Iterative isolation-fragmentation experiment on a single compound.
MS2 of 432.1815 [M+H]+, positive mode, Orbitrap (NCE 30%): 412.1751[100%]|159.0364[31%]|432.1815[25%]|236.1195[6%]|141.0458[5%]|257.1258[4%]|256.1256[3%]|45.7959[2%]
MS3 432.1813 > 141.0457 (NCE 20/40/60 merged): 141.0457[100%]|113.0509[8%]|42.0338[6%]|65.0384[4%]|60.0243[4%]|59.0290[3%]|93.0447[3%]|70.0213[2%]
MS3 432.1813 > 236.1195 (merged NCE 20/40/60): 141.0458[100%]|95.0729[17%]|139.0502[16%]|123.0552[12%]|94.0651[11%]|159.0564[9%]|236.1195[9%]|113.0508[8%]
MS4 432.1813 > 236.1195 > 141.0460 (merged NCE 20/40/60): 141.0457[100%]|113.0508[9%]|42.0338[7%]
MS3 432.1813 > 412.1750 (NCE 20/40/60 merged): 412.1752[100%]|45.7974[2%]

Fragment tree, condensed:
C19H23F5N5O+ -(C13H17F4N3)-> C6H6FN2O+
C19H23F5N5O+ -(C7H8F4N2)-> C12H15FN3O+ -(C6H9N)-> C6H6FN2O+
C19H23F5N5O+ -(FH)-> C19H22F4N5O+
Formula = C19H22F5N5O
Smiles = CN(CC1CCN(C(=O)c2cn(C)nc2C(F)F)CC1)c1cc(C(F)(F)F)ccn1
